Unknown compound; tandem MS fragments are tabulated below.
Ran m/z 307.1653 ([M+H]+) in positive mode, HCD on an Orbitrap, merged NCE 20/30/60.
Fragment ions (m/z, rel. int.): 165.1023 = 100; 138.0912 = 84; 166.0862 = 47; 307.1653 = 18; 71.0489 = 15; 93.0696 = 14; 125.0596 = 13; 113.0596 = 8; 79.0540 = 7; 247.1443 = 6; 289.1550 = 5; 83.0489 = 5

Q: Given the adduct [M+H]+, what is the neutral mass? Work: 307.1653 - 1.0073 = 306.1580 Da.
Filtering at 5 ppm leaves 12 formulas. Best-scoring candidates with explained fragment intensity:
C16H22N2O4 +0.2 ppm, 100%
C9H22N8O2S -2.0 ppm, 100%
C10H23N6O3P +3.6 ppm, 98%
Result: C16H22N2O4 (+0.2 ppm, RDBE 7). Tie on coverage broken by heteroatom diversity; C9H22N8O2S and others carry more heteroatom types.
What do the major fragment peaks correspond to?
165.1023 C9H13N2O+, loss of C7H10O3
125.0596 C7H9O2+, loss of C9H14N2O2
113.0596 C6H9O2+, loss of C10H14N2O2
93.0696 C7H9+, loss of C9H14N2O4
71.0489 C4H7O+, loss of C12H16N2O3
Substructures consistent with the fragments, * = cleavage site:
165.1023 *NC(=O)c1ccc(C(C)C)cn1
125.0596 *C(=O)CC1(*)CCOCC1
71.0489 *CCOCC*
Solution: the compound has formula C16H22N2O4 and SMILES CC(C)c1ccc(C(=O)NC2(CC(=O)O)CCOCC2)nc1.
